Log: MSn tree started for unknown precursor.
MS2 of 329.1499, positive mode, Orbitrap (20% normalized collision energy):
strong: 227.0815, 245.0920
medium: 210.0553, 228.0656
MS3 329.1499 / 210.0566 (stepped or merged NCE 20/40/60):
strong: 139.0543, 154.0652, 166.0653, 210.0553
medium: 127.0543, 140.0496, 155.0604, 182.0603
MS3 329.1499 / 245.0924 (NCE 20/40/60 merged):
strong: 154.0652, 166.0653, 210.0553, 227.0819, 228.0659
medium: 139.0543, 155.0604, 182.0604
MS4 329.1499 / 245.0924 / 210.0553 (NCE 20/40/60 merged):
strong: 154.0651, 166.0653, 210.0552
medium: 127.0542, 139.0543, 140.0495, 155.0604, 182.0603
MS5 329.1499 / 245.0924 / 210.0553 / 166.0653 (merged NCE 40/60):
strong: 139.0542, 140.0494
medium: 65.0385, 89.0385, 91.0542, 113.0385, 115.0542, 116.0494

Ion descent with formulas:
C18H21N2O4+, minus C5H13NO2 gives C13H8NO2+
C18H21N2O4+, minus C5H8O gives C13H13N2O3+, minus H5NO gives C13H8NO2+, minus CO2 gives C12H8N+
What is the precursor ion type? [M+H]+. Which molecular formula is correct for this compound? C18H20N2O4. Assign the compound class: Organoheterocyclic compounds > Pyridines and derivatives > Pyridinecarboxylic acids and derivatives. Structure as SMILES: CC(C)CC(=O)n1cc(C(N)=O)c(=O)cc1C(O)c1ccccc1.
